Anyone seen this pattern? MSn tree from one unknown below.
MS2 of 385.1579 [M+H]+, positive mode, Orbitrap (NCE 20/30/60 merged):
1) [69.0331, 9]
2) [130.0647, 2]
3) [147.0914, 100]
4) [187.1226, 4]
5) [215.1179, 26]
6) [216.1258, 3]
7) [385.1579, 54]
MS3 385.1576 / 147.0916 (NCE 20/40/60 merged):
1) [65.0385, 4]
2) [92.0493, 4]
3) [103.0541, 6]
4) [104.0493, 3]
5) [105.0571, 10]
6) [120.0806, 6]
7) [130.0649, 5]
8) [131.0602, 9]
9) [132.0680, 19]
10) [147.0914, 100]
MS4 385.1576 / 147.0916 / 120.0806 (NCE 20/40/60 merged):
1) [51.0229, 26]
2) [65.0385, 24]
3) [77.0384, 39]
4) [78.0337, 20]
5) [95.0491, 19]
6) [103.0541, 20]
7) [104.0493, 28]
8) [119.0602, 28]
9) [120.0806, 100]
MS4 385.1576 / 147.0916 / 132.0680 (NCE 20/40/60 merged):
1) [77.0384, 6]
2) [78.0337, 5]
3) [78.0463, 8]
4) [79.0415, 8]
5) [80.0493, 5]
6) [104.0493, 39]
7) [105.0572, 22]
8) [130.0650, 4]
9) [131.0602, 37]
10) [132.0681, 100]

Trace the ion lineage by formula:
C21H25N2O3S+, minus C12H14O3S gives C9H11N2+, minus CHN gives C8H10N+
C21H25N2O3S+, minus C12H14O3S gives C9H11N2+, minus CH3 gives C8H8N2+
{"formula": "C21H24N2O3S", "smiles": "c1(C)cc(S(=O)(=O)Nc2ccc3c(c2)CCCN3C(=O)C2CC2)ccc1C"}
